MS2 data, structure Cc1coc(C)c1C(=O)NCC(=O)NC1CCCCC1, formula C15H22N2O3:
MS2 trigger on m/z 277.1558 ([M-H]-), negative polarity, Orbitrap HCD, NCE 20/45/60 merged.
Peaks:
m/z 41.9981 [10%] / 94.0293 [3%] / 95.0497 [10%] / 122.0241 [4%] / 152.0710 [5%] / 153.1028 [6%] / 178.0506 [3%] / 181.0977 [11%] / 262.1319 [3%] / 277.1556 [100%]
